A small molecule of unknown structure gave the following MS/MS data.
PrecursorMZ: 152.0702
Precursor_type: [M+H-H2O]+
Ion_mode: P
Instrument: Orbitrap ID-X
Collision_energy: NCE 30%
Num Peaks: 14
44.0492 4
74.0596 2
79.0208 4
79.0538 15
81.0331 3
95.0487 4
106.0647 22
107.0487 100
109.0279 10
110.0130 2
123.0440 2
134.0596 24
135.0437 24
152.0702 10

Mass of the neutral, [M+H-H2O]+ basis: 152.0702 + 17.0033 = 169.0735 Da
Got 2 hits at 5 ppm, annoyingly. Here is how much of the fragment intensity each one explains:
C8H11NO3 -2.4 ppm, 97%
In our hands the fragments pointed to C8H11NO3: -2.4 ppm, RDBE 4.
Sub-formulas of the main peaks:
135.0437 C8H7O2+, loss of ammonia (H3N)
134.0596 C8H8NO+, loss of water (H2O)
107.0487 C7H7O+, loss of CH3NO
106.0647 C7H8N+, loss of CH2O2
79.0538 C6H7+, loss of C2H3NO2
Reported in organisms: Vicia faba, Portulaca oleracea and 2 more
Output: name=norepinephrine; formula=C8H11NO3; smiles=NCC(O)c1ccc(O)c(O)c1
